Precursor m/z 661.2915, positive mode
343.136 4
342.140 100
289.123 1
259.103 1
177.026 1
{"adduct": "[2M+Na]+", "formula": "C14H20F3N3O2", "smiles": "COC1(CNC(=O)c2cnn(CC(F)(F)F)c2)CCCCC1", "name": "N-[(1-methoxycyclohexyl)methyl]-1-(2,2,2-trifluoroethyl)-1H-pyrazole-4-carboxamide", "instrument": "Bruker timsTOF Pro 2", "collision_energy": "20/40/60 eV combined", "ccs": "254.9"}
